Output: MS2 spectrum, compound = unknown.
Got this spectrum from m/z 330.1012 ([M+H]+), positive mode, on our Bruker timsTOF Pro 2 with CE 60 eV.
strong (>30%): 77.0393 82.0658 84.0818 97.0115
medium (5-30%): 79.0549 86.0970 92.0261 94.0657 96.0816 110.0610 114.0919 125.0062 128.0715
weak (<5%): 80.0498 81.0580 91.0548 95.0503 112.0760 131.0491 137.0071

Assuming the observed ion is [M+H]+, M is 330.1012 - 1.0073 = 329.0939 Da.
Note: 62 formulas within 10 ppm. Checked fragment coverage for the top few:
C10H15F4N5OS +1.8 ppm, 96%
C14H19NO6S +1.9 ppm, 100%
C15H15N5O2S -2.2 ppm, 100%
C12H16FN5O3S -5.7 ppm, 100%
C15H20FNO2S2 +6.0 ppm, 100%
Fragment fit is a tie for C14H19NO6S and C15H15N5O2S. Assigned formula C14H19NO6S (+1.9 ppm, RDBE 6).
Fragment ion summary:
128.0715 C6H10NO2+, loss of C8H10O4S
114.0919 C6H12NO+, loss of C8H8O5S
97.0115 C5H5S+, loss of C9H15NO6
94.0657 C6H8N+, loss of C8H12O6S
84.0818 C5H10N+, loss of C9H10O6S
82.0658 C5H8N+, loss of C9H12O6S
77.0393 C6H5+, loss of C8H15NO6S; phenyl
Substructure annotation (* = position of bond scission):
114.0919 *C1COC(C)(C)CN1*
77.0393 *c1ccccc1*
Structure: COc1ccccc1S(=O)(=O)N1CC(C)(C)OCC1C(=O)O (C14H19NO6S).
